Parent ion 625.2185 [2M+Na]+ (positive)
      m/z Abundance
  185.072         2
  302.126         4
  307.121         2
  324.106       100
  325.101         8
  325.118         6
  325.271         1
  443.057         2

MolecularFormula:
C14H20FNO3S
Instrument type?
Bruker timsTOF Pro 2
CE:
60 eV
Collision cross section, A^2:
245.6
